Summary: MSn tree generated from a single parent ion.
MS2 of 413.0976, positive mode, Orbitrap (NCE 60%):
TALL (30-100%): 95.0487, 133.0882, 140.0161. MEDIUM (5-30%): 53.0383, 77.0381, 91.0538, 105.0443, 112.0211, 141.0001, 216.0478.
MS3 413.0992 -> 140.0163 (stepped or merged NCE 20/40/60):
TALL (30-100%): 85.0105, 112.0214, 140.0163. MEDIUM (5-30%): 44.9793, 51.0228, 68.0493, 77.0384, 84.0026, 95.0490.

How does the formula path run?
C21H21N2O3S2+ -(C15H15NO2S)-> C6H6NOS+
{"adduct": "[M+H]+", "formula": "C21H20N2O3S2", "smiles": "CN(c1ccsc1C(=O)Nc1ccc2c(c1)CCC2)S(=O)(=O)c1ccccc1"}
